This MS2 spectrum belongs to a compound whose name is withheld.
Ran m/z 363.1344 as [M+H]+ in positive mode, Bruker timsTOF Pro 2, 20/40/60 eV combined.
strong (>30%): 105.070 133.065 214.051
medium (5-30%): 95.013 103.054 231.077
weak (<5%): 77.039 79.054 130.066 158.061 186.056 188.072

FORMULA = C21H18N2O4
SMILES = O=C(NC1CCOc2ccccc21)c1cccc(NC(=O)c2ccco2)c1
